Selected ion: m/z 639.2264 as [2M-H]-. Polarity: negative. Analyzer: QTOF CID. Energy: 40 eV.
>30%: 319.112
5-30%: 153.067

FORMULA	C16H17FN2O4
GROUPS	carboxylic acid, amide, benzene ring, aryl fluoride
SMILES	CC(C)c1cc(C(=O)NC(CC(=O)O)c2ccc(F)cc2)on1
NAME	3-(4-fluorophenyl)-3-{[3-(propan-2-yl)-1,2-oxazol-5-yl]formamido}propanoic acid
